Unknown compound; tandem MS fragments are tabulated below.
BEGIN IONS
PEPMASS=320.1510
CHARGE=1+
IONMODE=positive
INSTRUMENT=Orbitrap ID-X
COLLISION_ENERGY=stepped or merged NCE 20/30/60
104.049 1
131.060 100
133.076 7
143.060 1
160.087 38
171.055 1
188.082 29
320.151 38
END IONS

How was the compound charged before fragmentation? [M+H]+
From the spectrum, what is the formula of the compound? C18H17N5O
Elucidated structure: Cc1nc2ccccc2n1Cc1nc2ccccc2n1CC(N)=O
